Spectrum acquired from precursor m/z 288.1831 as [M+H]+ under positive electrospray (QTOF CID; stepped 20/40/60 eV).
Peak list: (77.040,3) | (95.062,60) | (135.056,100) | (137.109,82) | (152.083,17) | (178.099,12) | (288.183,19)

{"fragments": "178.099 C9H12N3O+, 152.083 C7H10N3O+, 137.109 C8H13N2+, 135.056 C7H7N2O+, 95.062 C5H7N2+", "formula": "C15H21N5O", "groups": "amide; pyrazole", "smiles": "CC(NC(=O)c1cc2n(n1)CCC2)c1cnn(C(C)C)c1"}
